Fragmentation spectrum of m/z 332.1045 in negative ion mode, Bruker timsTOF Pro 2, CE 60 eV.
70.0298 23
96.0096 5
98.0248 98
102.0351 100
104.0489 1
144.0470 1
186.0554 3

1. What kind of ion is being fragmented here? [M-H]-
2. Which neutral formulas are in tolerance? C19H15N3O3 (+1.3 ppm), C13H16N7O2P (+4.4 ppm), C15H21ClFNO4 (-7.6 ppm), C14H21F2N3S2 (-8.2 ppm), C15H11N9O (+9.4 ppm); 70 CHNOPSFCl formulas within 10 ppm
3. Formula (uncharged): C19H15N3O3
4. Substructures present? amide, imide, nitrile, benzene ring
5. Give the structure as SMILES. N#Cc1ccc(C(=O)Nc2ccc(CC3CC(=O)NC3=O)cc2)cc1
